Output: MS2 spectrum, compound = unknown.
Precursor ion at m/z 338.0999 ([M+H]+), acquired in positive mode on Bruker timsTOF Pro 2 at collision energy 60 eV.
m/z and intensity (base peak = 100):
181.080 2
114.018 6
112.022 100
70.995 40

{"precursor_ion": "C15H20N3O2S2+", "formula": "C15H19N3O2S2", "smiles": "CCOC(=O)c1csc(C2CCCN2Cc2csc(C)n2)n1"}
